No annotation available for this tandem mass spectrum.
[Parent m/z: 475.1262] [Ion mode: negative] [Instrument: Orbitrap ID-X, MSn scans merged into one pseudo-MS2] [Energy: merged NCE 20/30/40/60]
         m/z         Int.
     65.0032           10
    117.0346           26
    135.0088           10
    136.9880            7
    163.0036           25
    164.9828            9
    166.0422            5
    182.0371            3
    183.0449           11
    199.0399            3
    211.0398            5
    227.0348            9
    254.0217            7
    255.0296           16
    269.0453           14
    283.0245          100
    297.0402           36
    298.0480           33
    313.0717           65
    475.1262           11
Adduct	[M-H]-
Formula	C23H24O11
Name	linaroside
Smiles	COc1ccc(-c2cc(=O)c3c(O)c(OC)c(OC4OC(CO)C(O)C(O)C4O)cc3o2)cc1
